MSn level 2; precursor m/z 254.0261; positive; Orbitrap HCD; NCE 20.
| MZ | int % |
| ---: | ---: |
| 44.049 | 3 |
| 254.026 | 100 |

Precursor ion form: [M+H]+. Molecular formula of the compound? C9H8ClN5S. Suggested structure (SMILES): N1CCN=C1Nc1c(Cl)ccc2nsnc12. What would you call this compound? tizanidine.
